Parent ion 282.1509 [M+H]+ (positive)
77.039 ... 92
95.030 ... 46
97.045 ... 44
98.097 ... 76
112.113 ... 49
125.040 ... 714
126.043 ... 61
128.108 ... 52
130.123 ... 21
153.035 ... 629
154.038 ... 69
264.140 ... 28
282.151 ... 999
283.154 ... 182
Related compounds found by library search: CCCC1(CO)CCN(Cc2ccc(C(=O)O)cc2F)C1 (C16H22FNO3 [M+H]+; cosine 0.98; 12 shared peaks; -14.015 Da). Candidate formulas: C12H21F2NO4 (-0.9 ppm), C10H24ClN5S (-1.7 ppm), C15H20FNO3 (+3.2 ppm), C10H21ClFN5O (+6.3 ppm); 17 CHNOPSFCl formulas within 10 ppm. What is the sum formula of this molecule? C15H20FNO3. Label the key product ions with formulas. 153.035 C8H6FO2+; 128.108 C7H14NO+; 125.040 C7H6FO+; 98.097 C6H12N+; 77.039 C6H5+. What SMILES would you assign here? O=C(O)c1ccc(CN2CCCCCC2CO)c(F)c1. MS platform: Bruker timsTOF Pro 2. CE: stepped 20/40/60 eV. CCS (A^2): 163.9.
